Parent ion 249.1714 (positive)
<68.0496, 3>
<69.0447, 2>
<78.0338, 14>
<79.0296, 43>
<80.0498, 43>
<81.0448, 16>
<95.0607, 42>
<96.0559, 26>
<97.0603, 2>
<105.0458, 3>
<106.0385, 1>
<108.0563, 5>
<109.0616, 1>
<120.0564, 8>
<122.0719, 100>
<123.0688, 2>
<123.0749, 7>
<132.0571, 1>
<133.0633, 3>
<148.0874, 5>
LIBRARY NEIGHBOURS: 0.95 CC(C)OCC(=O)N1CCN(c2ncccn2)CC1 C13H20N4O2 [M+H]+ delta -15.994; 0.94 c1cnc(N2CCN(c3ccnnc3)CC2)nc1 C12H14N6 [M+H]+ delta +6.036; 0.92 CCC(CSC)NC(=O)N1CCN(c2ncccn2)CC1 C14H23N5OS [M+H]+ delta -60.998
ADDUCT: [M+H]+
FORMULA: C13H20N4O
SMILES: CC(C)CC(=O)N1CCN(c2ncccn2)CC1
INSTRUMENT: Bruker timsTOF Pro 2
COLLISION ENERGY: 60 eV
CCS: 159.4
